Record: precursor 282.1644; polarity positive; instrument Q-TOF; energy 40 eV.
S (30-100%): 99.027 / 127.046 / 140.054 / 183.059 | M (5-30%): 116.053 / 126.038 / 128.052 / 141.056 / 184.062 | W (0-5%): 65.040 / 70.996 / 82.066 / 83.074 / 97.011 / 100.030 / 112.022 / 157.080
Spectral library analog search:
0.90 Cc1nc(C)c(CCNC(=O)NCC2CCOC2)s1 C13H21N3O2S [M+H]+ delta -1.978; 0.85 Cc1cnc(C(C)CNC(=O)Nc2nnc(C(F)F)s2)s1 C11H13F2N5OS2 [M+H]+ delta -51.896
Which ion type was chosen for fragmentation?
[M+H]+
What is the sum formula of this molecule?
C14H23N3OS
Report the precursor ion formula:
C14H24N3OS+
Formula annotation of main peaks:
183.059 C8H11N2OS+, 157.080 C7H13N2S+, 140.054 C7H10NS+, 127.046 C6H9NS+, 126.038 C6H8NS+, 83.074 C5H9N+, 82.066 C5H8N+, 65.040 C5H5+
What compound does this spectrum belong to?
1-[2-(2,4-dimethyl-1,3-thiazol-5-yl)ethyl]-3-(hex-5-en-3-yl)urea
Please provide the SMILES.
C=CCC(CC)NC(=O)NCCc1sc(C)nc1C
